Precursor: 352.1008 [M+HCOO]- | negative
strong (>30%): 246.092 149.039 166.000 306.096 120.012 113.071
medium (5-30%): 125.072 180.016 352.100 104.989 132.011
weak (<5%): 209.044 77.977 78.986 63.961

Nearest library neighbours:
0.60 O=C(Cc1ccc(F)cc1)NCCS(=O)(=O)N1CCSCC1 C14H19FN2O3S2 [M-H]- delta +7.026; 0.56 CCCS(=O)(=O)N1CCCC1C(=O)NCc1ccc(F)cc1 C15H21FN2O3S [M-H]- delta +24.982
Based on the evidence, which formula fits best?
C11H21N3O3S2
Annotated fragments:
306.096 C11H20N3O3S2-, 246.092 C9H16N3O3S-, 180.016 C5H10NO2S2-, 166.000 C4H8NO2S2-, 149.039 C4H9N2O2S-, 125.072 C6H9N2O-, 120.012 C3H6NO2S-, 113.071 C5H9N2O-
What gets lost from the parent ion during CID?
CH2O2 (formic acid from the adduct) to 306.096
Unsaturation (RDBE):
3
2D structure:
C=C(C)CNC(=O)NCCS(=O)(=O)N1CCSCC1
Instrument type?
Bruker timsTOF Pro 2
Which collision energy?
stepped 20/40/60 eV
CCS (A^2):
186.8
